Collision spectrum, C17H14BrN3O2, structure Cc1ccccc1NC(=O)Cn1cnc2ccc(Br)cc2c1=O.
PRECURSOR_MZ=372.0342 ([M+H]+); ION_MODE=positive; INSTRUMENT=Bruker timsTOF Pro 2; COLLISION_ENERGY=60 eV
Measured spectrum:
STRONG [over 30%]	91.0543 [C7H7+],93.0700 [C7H9+],120.0813 [C8H10N+],146.0480 [C8H6N2O+],224.9666 [C8H6BrN2O+]
MEDIUM [5 to 30%]	77.0386 [C6H5+],105.0576 [C7H7N+],106.0654 [C7H8N+],119.0362 [C7H5NO+],207.9399 [C8H3BrNO+]
